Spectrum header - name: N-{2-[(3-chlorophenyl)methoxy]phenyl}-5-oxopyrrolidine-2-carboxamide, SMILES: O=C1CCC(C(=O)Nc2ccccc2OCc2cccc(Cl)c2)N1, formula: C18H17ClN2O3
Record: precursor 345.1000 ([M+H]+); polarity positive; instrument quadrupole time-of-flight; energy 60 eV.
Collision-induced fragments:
Ion m/z|Int.|Annotation
84.0447|102|C4H6NO+
89.0392|275|C7H5+
94.0655|61|C6H8N+
99.0002|104|
122.0605|42|C7H8NO+
125.0161|1000|C7H6Cl+
180.0811|87|C13H10N+
